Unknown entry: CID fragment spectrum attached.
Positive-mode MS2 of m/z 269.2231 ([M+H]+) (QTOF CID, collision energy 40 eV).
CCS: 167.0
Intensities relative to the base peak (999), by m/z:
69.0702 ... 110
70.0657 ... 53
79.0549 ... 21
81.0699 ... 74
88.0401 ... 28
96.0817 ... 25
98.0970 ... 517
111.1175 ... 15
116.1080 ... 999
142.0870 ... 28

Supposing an [M+H]+ ion, M works out to 269.2231 - 1.0073 = 268.2158 Da.
Tolerance 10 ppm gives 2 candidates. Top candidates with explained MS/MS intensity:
C15H28N2O2 +2.8 ppm, 100%
C8H25FN8O +8.5 ppm, 55%
Peak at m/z 142.0870: consistent with C7H12NO2+ from C15H28N2O2, impossible for C8H25FN8O.
Scoring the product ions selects C15H28N2O2 (mass error +2.8 ppm, RDBE 3).
Here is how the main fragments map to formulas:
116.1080 C6H14NO+, loss of C9H15NO
98.0970 C6H12N+, loss of C9H17NO2
81.0699 C6H9+, loss of C9H20N2O2
70.0657 C4H8N+, loss of C11H21NO2
69.0702 C5H9+, loss of C10H20N2O2
ID: C1(NC(=O)N2CCCC(CO)C2)CCCC(C)C1C  FORMULA: C15H28N2O2
